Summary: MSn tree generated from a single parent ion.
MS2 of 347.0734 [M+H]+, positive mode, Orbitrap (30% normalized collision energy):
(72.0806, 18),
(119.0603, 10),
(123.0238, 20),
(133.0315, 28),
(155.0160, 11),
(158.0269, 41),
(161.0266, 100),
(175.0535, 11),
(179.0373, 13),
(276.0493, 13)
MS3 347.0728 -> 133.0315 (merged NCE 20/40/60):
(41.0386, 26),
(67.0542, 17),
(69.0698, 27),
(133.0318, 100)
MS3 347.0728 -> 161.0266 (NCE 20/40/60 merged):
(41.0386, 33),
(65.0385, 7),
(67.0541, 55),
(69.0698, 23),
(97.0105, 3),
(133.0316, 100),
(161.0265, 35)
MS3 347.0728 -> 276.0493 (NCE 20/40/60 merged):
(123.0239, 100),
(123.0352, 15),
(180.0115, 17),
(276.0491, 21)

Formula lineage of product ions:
C13H19N2O5S2+ -(C8H10N2O3S)-> C5H9O2S+
C13H19N2O5S2+ -(C7H10N2O2S)-> C6H9O3S+
1. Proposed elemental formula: C13H18N2O5S2
2. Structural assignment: Cc1ccc(S(=O)(=O)NNC(=O)CC2CCS(=O)(=O)C2)cc1
